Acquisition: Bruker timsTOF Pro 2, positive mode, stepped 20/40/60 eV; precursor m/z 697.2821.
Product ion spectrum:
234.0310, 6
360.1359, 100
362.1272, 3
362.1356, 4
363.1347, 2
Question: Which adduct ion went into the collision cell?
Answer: [2M+Na]+
Question: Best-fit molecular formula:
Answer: C16H23N3O3S
Question: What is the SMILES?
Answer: COCC1(c2noc(CCn3c(C)csc3=O)n2)CCCCC1
